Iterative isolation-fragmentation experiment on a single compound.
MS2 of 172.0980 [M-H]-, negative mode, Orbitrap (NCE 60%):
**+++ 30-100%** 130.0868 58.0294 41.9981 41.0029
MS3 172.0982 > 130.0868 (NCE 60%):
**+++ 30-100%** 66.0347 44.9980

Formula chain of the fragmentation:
C8H14NO3- -(C2H2O)-> C6H12NO2-
State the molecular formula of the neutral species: C8H15NO3. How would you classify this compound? Organic acids and derivatives > Carboxylic acids and derivatives > Amino acids, peptides, and analogues. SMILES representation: CC(=O)NC(CC(C)C)C(=O)O. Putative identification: N-Acetyl-L-leucine. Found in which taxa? Phaseolus vulgaris, Mus musculus.
